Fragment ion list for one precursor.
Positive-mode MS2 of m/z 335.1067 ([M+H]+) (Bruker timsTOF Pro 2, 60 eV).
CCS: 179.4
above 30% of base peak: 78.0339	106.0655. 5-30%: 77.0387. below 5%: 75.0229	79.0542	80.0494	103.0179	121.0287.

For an [M+H]+ ion, the uncharged species has mass 335.1067 - 1.0073 = 334.0994 Da.
88 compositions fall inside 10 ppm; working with C16H18N2O4S (+2.1 ppm; RDBE 9).
Taking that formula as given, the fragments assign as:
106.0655 C7H8N+, loss of C9H11NO4S
80.0494 C5H6N+, loss of C11H13NO4S
79.0542 C6H7+, loss of C10H12N2O4S
78.0339 C5H4N+, loss of C11H15NO4S
77.0387 C6H5+, loss of C10H14N2O4S; phenyl
Explained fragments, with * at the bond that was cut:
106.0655 *C(C)c1ccccn1
80.0494 *c1ccccn1
79.0542 *c1cccc(*)c1
78.0339 *c1ccccn1
Formula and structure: C16H18N2O4S; CCOC(=O)c1cccc(S(=O)(=O)NC(C)c2ccccn2)c1
